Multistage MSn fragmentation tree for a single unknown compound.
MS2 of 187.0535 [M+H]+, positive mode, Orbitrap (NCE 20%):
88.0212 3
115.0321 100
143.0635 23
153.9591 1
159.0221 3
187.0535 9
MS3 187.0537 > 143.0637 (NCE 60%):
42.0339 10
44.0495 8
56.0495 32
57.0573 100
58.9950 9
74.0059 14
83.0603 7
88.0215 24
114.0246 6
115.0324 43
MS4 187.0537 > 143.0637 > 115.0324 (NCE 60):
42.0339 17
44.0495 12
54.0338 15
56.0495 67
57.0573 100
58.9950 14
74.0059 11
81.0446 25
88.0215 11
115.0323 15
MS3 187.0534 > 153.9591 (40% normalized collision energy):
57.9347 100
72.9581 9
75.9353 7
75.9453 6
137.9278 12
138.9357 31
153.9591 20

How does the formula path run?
C7H11N2O2S+ -(CO2)-> C6H11N2S+ -(C2H4)-> C4H7N2S+
1. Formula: C7H10N2O2S
2. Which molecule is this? Carbimazole
3. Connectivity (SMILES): CCOC(=O)n1ccn(C)c1=S
